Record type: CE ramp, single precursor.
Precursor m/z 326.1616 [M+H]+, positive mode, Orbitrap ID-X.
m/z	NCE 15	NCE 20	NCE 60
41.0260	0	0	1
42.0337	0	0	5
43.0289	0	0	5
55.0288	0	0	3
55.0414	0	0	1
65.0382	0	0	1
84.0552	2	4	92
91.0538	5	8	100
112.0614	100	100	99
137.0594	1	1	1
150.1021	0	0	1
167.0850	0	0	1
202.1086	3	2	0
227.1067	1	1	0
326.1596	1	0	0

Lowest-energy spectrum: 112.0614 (C3H6N5+) on top. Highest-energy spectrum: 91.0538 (C7H7+) on top.
Formula	C17H19N5O2
Smiles	COc1cc(CNc2nnn(C)n2)ccc1OCc1ccccc1
